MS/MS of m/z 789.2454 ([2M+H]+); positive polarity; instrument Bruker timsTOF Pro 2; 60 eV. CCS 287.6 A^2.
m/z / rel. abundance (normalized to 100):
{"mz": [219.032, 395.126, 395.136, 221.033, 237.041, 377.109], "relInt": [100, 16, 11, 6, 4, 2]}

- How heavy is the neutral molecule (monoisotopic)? 394.1197
- Formula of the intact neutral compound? C21H19ClN4O2
- RDB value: 14
- SMILES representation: Cc1cc(C(=O)Nc2ccc3c(c2)C(=O)N(C)CC3)nn1-c1cccc(Cl)c1
